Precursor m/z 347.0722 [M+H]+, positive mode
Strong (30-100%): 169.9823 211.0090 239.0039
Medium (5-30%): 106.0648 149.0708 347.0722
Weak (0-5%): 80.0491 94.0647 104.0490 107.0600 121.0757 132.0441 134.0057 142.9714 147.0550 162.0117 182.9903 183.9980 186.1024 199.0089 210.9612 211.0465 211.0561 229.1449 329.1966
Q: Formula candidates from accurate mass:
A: C16H15ClN4OS (-1.7 ppm), C18H16Cl2N2O (+2.8 ppm), C11H12F2N6O3S (-3.0 ppm), C13H15F5O3S (-3.7 ppm); 59 CHNOPSFCl formulas within 5 ppm
Q: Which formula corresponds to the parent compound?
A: C16H15ClN4OS
Q: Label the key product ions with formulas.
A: 239.0039 C10H8ClN2OS+; 211.0090 C9H8ClN2S+; 169.9823 C7H5ClNS+; 149.0708 C8H9N2O+; 121.0757 C7H9N2+
Q: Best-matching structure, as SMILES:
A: CN(CC(=O)NCc1ccncc1)c1nc2c(Cl)cccc2s1
Q: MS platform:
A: Orbitrap ID-X
Q: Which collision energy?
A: merged NCE 20/30/60
